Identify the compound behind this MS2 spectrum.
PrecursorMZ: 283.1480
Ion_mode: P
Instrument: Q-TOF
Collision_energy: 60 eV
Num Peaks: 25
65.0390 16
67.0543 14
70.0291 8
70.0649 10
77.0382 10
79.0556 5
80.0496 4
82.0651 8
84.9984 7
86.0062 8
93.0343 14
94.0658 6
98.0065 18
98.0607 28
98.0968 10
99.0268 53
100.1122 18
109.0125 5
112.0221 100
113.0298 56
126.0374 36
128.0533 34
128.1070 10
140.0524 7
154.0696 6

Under [M+H]+, neutral M equals 283.1480 - 1.0073 = 282.1407 Da.
Tolerance 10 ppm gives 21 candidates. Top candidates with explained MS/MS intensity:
C14H22N2O2S +1.9 ppm, 100%
C11H20F2N2O4 +5.7 ppm, 89%
C7H19FN8OS +7.3 ppm, 94%
Given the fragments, C14H22N2O2S is the most plausible formula (+1.9 ppm; RDBE 5).
Annotated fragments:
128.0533 C6H10NS+, loss of C8H13NO2
126.0374 C6H8NS+, loss of C8H15NO2
113.0298 C5H7NS+, loss of C9H16NO2
112.0221 C5H6NS+, loss of C9H17NO2
100.1122 C6H14N+, loss of C8H9NO2S
98.0607 C5H8NO+, loss of C9H15NOS
65.0390 C5H5+, loss of C9H18N2O2S
Assigned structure CC(C)c1ncsc1C(=O)N1CC(C)(C)OCC1C; molecular formula C14H22N2O2S.
FYI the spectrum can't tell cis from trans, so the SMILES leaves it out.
